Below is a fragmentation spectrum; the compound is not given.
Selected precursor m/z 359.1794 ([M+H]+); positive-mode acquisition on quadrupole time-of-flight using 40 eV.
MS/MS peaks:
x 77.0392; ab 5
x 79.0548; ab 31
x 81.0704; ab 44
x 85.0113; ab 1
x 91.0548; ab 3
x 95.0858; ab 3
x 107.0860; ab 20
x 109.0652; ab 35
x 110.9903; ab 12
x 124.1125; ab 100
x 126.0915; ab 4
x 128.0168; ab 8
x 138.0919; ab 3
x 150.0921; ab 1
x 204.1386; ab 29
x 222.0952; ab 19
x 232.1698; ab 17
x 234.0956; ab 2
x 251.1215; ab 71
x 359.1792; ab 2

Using [M+H]+, the arithmetic 359.1794 - 1.0073 gives 358.1721 Da for M.
Got 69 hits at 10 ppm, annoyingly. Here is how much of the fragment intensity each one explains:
C11H28FN6O2PS +1.4 ppm, 97%
C17H27FN2O3S -1.4 ppm, 100%
C20H26N2O2S +1.7 ppm, 100%
C10H24F2N8O2S +2.9 ppm, 95%
C13H23FN8OS +6.0 ppm, 100%
Rather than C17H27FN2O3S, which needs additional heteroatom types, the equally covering C20H26N2O2S is selected (+1.7 ppm, RDBE 9).
MS2 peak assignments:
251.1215 C13H19N2OS+, loss of C7H8O
204.1386 C13H18NO+, loss of C7H9NOS
124.1125 C8H14N+, loss of C12H13NO2S
109.0652 C7H9O+, loss of C13H18N2OS
107.0860 C8H11+, loss of C12H16N2O2S
81.0704 C6H9+, loss of C14H18N2O2S
79.0548 C6H7+, loss of C14H20N2O2S
Structure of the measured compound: N-(2-{spiro[2.3]hexane-1-carbonyl}-2-azabicyclo[3.3.1]nonan-8-yl)thiophene-3-carboxamide, C20H26N2O2S, O=C(NC1CCC2CCN(C(=O)C3CC34CCC4)C1C2)c1ccsc1.
Configuration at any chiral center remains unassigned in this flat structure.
